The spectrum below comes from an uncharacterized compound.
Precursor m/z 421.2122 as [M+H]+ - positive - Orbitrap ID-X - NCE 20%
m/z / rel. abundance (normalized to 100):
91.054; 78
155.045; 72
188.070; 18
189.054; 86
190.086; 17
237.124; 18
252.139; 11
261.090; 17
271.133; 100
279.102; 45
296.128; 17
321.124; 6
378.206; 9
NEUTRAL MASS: 420.2049
PRECURSOR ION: C25H29N2O4+
FORMULA: C25H28N2O4
SMILES: CC1=C(C(=O)OC2CCCC2C)C(c2ccccc2OCc2ccccc2)NC(=O)N1
NAME: 2-methylcyclopentyl 4-[2-(benzyloxy)phenyl]-6-methyl-2-oxo-1,2,3,4-tetrahydropyrimidine-5-carboxylate
